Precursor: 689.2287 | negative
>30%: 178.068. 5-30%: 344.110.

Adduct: [2M-H]-
Formula: C19H17F2NO3
Name: 3-[(5-fluoro-2,3-dihydro-1H-inden-1-yl)formamido]-2-(4-fluorophenyl)propanoic acid
Smiles: O=C(O)C(CNC(=O)C1CCc2cc(F)ccc21)c1ccc(F)cc1
Instrument: Bruker timsTOF Pro 2
Collision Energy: 40 eV
Ccs: 255.6
